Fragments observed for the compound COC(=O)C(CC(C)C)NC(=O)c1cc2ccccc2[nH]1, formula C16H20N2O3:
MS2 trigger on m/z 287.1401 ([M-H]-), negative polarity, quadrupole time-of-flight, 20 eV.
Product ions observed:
+++ 30-100%: 255.114 [C15H15N2O2-]
++ 5-30%: 198.044 [C11H6N2O2-],211.125 [C14H15N2-],227.120 [C14H15N2O-],287.141 [C16H19N2O3-]
+ 0-5%: 212.059 [C12H8N2O2-]
